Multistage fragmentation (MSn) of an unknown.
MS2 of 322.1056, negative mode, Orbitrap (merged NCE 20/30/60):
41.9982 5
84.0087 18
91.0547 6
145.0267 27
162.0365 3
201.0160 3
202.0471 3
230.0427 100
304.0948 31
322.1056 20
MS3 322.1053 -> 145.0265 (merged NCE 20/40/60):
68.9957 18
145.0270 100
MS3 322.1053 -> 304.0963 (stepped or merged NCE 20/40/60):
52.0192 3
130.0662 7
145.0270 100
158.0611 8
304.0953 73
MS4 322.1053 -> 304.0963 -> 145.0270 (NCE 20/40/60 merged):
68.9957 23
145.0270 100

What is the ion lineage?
C17H15F3NO2- -(C10H11NO2)-> C7H4F3-
C17H15F3NO2- -(H2O)-> C17H13F3NO- -(C10H9NO)-> C7H4F3-
Question: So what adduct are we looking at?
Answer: [M-H]-
Question: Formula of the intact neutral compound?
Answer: C17H16F3NO2
Question: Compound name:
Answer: N-(2-hydroxy-3-phenylpropyl)-3-(trifluoromethyl)benzamide
Question: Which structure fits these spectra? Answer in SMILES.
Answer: O=C(NCC(O)Cc1ccccc1)c1cccc(C(F)(F)F)c1
